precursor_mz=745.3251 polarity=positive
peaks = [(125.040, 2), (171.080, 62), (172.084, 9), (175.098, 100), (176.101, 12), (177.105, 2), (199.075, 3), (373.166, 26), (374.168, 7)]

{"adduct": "[2M+H]+", "neutral_mass": "372.1586", "formula": "C22H20N4O2", "precursor_ion": "C44H41N8O4+", "fragments": "373.166 C22H21N4O2+; 199.075 C13H11O2+; 175.098 C9H11N4+; 171.080 C12H11O+", "rdbe": "15", "smiles": "C(C(=O)Nc1cccc(-c2n[nH]c(C)n2)c1)c1cccc2ccc(OC)cc12", "instrument": "Bruker timsTOF Pro 2", "collision_energy": "60 eV", "ccs": "262.6"}
